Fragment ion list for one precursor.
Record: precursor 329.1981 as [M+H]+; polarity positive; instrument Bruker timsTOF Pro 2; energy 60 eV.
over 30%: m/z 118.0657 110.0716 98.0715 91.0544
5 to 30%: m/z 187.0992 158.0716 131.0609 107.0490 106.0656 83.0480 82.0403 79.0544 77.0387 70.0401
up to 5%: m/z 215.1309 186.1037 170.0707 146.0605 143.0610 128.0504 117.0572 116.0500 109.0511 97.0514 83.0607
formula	C18H24N4O2
smiles	C1CCCC1OC(C(=O)NCc1nncn1CC)c1ccccc1
name	2-(cyclopentyloxy)-N-[(4-ethyl-4H-1,2,4-triazol-3-yl)methyl]-2-phenylacetamide
